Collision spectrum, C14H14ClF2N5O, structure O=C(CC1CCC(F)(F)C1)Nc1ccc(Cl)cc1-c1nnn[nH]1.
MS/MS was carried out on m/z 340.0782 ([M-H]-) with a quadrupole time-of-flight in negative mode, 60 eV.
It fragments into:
- 30-100%: 151.0067,164.9981
- 5-30%: 111.0004 [C6H4Cl-],115.0298,143.0373,191.0015,277.0533
- 0-5%: 138.0126,178.0071 [C9H5ClNO-],278.0607 [C12H10ClFN5-],297.0629
Collision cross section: 185.4
